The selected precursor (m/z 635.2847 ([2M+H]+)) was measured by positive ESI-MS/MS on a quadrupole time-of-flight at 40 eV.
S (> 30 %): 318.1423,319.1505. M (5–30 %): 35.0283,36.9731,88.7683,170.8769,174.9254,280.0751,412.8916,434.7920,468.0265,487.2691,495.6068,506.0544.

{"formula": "C16H19N3O4"}
